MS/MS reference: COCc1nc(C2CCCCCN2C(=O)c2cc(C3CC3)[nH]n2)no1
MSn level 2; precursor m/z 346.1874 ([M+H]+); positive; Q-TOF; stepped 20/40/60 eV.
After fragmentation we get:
strong (>30%): 232.1447 [C13H18N3O+] 135.0562 [C7H7N2O+] 98.0971 [C6H12N+]
medium (5-30%): 346.1872 [C17H24N5O3+] 77.0388 [C6H5+]
weak (<5%): 257.1401
